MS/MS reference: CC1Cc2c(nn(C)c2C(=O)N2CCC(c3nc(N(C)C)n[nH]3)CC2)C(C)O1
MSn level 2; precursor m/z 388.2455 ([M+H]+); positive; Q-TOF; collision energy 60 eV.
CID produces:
[149.0719,100] [C8H9N2O+] / [80.0499,14] [C5H6N+] / [121.0767,6] [C7H9N2+] / [94.0656,6] [C6H8N+] / [93.0507,4] / [175.0873,2] [C10H11N2O+] / [179.1304,2] [C9H15N4+] / [193.0976,2] [C10H13N2O2+] / [106.0524,2] [C6H6N2+] / [147.0923,2] [C9H11N2+] / [132.0687,2] [C8H8N2+]
